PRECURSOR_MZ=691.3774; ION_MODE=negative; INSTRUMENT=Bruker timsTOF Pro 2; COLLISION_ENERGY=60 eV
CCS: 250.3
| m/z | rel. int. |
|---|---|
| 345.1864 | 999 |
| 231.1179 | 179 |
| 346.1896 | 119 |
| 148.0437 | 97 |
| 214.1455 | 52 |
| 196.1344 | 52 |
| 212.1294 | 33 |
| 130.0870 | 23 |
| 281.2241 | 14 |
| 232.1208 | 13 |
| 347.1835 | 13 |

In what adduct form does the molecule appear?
[2M-H]-
Empirical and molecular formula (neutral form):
C16H30N2O4S
Parent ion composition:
C32H59N4O8S2-
Compound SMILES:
CC(C)(CCN1CCCC(S(=O)(=O)NC2CCCC2)C1)C(=O)O
